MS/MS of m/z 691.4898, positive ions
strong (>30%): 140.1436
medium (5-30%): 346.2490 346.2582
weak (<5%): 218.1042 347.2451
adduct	[2M+H]+
formula	C20H31N3O2
precursor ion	C40H63N6O4+
fragments	346.2490 C20H32N3O2+; 140.1436 C9H18N+
smiles	CC(C)C(C(=O)NCc1cccc(C(=O)N(C)C)c1)N1CCCCC1
instrument	Bruker timsTOF Pro 2
collision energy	60 eV
ccs	259.5
